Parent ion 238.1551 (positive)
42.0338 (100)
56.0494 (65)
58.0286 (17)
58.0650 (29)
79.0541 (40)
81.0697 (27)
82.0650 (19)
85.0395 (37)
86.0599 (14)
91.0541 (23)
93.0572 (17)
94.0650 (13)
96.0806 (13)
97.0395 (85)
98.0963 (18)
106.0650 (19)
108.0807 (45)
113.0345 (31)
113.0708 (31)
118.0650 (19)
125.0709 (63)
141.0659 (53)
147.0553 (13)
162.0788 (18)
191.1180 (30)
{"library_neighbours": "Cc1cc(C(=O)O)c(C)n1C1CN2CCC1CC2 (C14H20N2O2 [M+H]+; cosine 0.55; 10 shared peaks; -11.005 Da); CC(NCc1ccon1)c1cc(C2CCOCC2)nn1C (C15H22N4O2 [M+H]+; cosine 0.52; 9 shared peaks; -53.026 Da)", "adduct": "[M+H]+", "formula": "C12H19N3O2", "smiles": "CCn1cc2c(n1)C(O)CC1(CCNCC1)O2", "instrument": "Orbitrap ID-X", "collision_energy": "NCE 60"}
